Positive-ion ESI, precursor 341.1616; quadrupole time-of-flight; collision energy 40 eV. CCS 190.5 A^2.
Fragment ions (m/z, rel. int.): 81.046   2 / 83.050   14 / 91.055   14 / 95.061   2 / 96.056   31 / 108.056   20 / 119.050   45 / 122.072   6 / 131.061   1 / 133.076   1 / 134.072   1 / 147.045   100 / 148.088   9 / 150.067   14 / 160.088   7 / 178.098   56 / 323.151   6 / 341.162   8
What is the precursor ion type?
[M+H]+
Which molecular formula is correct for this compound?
C18H20N4O3
Please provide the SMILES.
O=C(NC1CCOCC1Nc1ccncn1)c1ccc2c(c1)COC2
